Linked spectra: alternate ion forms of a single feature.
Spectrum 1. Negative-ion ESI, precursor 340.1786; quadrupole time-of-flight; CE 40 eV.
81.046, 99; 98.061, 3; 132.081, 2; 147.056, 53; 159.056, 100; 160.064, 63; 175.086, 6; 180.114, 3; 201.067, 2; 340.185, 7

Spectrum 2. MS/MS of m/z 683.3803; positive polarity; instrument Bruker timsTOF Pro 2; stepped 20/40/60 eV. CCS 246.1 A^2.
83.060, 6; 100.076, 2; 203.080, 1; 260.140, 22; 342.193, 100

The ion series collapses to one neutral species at 341.1859 from 340.1786 as [M-H]-, 341.1865 from 683.3803 as [2M+H]+.
{"formula": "C18H23N5O2", "fragments": "from the [M-H]- precursor, 180.114 C9H14N3O-; 175.086 C10H11N2O-; 159.056 C9H7N2O-; 147.056 C8H7N2O-; 81.046 C4H5N2-", "smiles": "Cc1[nH]c(=O)c(C#N)c(C)c1CCC(=O)NCCCn1ccnc1C"}
